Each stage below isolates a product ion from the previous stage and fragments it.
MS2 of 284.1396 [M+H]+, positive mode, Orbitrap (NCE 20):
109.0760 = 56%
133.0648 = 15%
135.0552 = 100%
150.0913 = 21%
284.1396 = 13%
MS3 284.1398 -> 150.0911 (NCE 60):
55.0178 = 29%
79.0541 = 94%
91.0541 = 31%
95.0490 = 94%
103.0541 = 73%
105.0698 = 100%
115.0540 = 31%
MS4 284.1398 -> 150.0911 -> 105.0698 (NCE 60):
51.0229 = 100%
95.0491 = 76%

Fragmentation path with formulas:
C16H18N3O2+ -(C7H6N2O)-> C9H12NO+ -(CH3NO)-> C8H9+
Formula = C16H17N3O2
Smiles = Cc1cnccc1NC(=O)NC1c2ccccc2CC1O
